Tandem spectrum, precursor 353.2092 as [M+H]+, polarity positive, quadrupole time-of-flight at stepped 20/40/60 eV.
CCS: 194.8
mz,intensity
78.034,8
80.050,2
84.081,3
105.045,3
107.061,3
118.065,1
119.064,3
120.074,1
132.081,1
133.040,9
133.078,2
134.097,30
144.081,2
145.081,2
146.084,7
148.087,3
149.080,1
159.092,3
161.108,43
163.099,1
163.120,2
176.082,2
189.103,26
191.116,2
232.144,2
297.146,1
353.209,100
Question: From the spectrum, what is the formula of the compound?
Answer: C19H24N6O
Question: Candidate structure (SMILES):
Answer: CC1CCN(c2cc(C(=O)N3CCN(c4cnccn4)CC3)ccn2)C1
